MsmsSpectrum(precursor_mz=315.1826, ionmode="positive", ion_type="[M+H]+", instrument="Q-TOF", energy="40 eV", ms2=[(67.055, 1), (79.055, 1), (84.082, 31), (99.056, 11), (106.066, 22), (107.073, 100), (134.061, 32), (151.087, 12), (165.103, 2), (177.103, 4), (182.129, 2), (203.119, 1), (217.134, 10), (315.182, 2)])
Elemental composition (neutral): C17H22N4O2. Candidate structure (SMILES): C(=O)(Cc1cccnc1C)NC1CCCC1Oc1cnn(C)c1.
